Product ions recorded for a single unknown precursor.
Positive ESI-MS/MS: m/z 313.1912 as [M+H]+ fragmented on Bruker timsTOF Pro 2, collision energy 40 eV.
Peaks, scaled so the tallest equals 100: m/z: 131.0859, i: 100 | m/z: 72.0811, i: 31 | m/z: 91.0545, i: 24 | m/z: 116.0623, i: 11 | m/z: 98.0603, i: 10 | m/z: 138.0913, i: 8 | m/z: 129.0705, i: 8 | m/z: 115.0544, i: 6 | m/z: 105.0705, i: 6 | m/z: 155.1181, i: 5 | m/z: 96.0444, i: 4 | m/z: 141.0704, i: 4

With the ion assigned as [M+H]+, the free molecule has mass 313.1912 - 1.0073 = 312.1839.
Exam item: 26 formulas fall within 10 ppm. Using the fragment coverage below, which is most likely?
C19H24N2O2 +0.5 ppm, 100%
C12H21FN8O +5.4 ppm, 98%
C15H20N8 +9.1 ppm, 93%
Top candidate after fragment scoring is C19H24N2O2 at +0.5 ppm with RDBE 9.
Can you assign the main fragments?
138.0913 C8H12NO+, loss of C11H13NO
131.0859 C10H11+, loss of C9H14N2O2
129.0705 C10H9+, loss of C9H16N2O2
116.0623 C9H8+, loss of C10H17N2O2
98.0603 C5H8NO+, loss of C14H17NO
91.0545 C7H7+, loss of C12H18N2O2; benzyl/tropylium
72.0811 C4H10N+, loss of C15H15NO2
These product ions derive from Cc1ccc(C=CCC(=O)NCC2CC(=O)N(C3CC3)C2)cc1, molecular formula C19H24N2O2.
